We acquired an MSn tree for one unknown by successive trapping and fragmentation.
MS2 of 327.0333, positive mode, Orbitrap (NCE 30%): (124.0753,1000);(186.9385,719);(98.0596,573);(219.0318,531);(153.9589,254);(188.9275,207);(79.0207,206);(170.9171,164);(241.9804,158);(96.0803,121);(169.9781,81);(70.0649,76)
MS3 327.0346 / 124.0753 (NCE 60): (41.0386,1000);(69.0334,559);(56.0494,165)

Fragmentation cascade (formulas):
C13H16BrN2O3+, minus C6H6BrNO2 gives C7H10NO+
adduct	[M+H-H2O]+
formula	C13H17BrN2O4
smiles	OC(CNC(=O)c1cc(C)c(Br)o1)CN1CCCC1=O
